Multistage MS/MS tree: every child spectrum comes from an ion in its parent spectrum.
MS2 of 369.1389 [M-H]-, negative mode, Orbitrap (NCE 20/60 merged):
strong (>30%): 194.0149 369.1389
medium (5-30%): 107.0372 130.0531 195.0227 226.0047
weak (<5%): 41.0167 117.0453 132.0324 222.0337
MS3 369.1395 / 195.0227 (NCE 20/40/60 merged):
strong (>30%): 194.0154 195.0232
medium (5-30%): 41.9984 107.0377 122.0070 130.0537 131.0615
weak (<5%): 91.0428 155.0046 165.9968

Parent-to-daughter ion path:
C19H21N4O2S-, minus C11H14N2 gives C8H7N2O2S-
{"formula": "C19H22N4O2S", "smiles": "Cc1ccccc1N1CCN(CC2=NS(=O)(=O)c3ccccc3N2)CC1"}
